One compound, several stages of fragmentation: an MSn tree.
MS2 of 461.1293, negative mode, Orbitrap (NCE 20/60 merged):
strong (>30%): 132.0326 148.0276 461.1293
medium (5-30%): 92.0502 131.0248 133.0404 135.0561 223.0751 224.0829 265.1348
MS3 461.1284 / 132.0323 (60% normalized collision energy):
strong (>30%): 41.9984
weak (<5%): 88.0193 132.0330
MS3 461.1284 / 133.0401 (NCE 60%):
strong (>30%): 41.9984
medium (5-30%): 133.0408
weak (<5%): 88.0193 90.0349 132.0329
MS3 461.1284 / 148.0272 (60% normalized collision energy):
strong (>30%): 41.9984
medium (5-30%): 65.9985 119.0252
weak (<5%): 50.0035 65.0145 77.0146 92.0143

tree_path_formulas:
C24H21N4O4S-, minus C17H17N2O3S gives C7H4N2O-
C24H21N4O4S-, minus C17H16N2O3S gives C7H5N2O-
What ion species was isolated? [M-H]-. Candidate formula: C24H22N4O4S. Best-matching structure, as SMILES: O=C(NCc1ccc2c(c1)CCC2)c1ccc(NS(=O)(=O)c2ccc3[nH]c(=O)[nH]c3c2)cc1.
